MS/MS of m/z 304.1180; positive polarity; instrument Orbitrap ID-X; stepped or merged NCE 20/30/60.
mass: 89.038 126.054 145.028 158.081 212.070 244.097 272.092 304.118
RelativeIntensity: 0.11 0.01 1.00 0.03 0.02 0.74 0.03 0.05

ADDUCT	[M+H]+
NEUTRAL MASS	303.1107
PRECURSOR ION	C16H18NO5+
FRAGMENTS	244.097 C14H14NO3+, 145.028 C9H5O2+, 89.038 C7H5+
FORMULA	C16H17NO5
RDBE	9
GROUPS	ester; amide; methoxy; benzene ring; pyrrolidine; furan
SMILES	COC(=O)C1CC(OC)CN1C(=O)c1cc2ccccc2o1
